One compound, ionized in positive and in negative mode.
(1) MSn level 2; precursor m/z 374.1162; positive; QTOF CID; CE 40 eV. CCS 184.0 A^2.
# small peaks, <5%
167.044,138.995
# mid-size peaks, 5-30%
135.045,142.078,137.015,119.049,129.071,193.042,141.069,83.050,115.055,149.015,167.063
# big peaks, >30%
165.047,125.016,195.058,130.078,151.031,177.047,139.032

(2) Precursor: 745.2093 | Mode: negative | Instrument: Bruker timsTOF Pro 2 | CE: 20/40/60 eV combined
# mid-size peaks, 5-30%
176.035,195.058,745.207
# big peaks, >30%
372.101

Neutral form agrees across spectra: 373.1089 from 374.1162 as [M+H]+, 373.1083 from 745.2093 as [2M-H]-.
FORMULA	C20H20ClNO4
FRAGMENTS	from the [M+H]+ precursor, 195.058 C11H12ClO+; 165.047 C10H10Cl+; 151.031 C9H8Cl+; 130.078 C10H10+; 125.016 C7H6Cl+
SMILES	O=C(O)c1cccc(CNC(=O)C2(c3cccc(Cl)c3)CCOCC2)c1
